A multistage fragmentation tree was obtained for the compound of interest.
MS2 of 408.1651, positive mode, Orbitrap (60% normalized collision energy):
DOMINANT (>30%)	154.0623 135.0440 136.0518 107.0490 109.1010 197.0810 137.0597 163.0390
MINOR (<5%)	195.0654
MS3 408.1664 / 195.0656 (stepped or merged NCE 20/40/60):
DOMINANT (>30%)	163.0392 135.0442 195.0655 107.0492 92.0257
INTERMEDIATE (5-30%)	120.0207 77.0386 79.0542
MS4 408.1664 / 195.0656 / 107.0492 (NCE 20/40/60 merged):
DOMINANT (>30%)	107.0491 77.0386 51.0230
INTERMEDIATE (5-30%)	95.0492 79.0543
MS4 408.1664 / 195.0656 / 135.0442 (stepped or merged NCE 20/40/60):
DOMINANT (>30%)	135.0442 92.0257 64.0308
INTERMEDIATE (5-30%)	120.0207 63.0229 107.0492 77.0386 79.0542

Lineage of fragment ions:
C20H26NO8+, minus C10H15NO4 gives C10H11O4+, minus C3H4O3 gives C7H7O+
C20H26NO8+, minus C10H15NO4 gives C10H11O4+, minus C2H4O2 gives C8H7O2+
Which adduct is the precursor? [M+NH4]+. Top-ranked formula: C20H22O8. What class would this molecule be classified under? Isoflavanquinones. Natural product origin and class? Shikimates and Phenylpropanoids > Lignans. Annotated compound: Abruquinone b. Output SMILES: COC1=C(OC)C(=O)C(C2COc3c(cc(OC)c(OC)c3OC)C2)=CC1=O. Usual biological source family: Fabaceae.
